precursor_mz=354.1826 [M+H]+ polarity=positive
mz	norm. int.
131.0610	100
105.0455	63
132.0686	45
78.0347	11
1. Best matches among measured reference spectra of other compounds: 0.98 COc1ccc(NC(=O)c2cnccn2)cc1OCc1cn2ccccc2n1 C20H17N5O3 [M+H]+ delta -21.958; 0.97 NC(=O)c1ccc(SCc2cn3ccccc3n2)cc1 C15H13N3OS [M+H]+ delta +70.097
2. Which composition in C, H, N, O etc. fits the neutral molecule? C20H23N3O3
3. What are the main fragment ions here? 132.0686 C8H8N2+; 131.0610 C8H7N2+
4. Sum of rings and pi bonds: 11
5. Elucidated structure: c1cccn2cc(COc3cc(NC(=O)C(C)CC)ccc3OC)nc12
6. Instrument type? Bruker timsTOF Pro 2
7. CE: 60 eV
8. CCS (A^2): 183.3
